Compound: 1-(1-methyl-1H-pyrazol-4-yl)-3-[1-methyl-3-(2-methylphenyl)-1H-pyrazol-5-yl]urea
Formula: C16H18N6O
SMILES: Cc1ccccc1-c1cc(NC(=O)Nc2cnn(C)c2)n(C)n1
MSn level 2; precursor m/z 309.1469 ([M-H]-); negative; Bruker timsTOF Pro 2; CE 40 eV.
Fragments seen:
MZ:
171.0804,184.0880,186.1038
height:
100,25,57
